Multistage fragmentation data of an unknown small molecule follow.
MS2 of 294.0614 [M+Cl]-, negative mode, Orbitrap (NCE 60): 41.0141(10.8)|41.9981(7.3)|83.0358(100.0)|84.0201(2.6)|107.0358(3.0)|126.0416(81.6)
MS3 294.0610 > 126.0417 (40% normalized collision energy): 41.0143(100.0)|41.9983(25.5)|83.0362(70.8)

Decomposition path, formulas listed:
C8H13ClN5O5- -(C5H9ClO4)-> C3H4N5O-
Question: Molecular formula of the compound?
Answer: C8H13N5O5
Question: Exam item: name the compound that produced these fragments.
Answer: 6-Amino-5-azacytidine
Question: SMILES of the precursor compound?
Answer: Nc1nc(N)n(C2OC(CO)C(O)C2O)c(=O)n1
